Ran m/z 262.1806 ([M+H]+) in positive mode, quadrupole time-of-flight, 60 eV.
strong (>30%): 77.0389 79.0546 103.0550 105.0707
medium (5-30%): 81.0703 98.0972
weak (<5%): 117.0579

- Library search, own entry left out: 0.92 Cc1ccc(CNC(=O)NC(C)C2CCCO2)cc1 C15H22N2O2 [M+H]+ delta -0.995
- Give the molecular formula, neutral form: C16H23NO2
- Telltale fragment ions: 77.0389 = phenyl
- Assigned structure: C1(NC(=O)C(C)c2ccccc2)CCCCC1OC
